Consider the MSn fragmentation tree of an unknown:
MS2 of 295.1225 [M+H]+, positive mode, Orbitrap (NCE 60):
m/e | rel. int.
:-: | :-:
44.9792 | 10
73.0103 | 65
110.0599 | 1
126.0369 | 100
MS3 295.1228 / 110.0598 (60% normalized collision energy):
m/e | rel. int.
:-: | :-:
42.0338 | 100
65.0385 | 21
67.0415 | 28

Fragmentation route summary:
C13H19N4O2S+, minus C7H11N3OS gives C6H8NO+
Formula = C13H18N4O2S
Smiles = CCc1onc(C)c1NC(=O)NC(C)c1ncc(C)s1
